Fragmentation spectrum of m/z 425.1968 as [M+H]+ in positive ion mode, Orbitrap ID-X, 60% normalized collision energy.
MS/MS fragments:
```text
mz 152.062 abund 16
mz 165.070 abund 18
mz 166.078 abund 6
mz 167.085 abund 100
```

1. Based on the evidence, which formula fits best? C26H24N4O2
2. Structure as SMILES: c1cccc2c(=O)[nH]nc(C(=O)N3CCN(C(c4ccccc4)c4ccccc4)CC3)c12
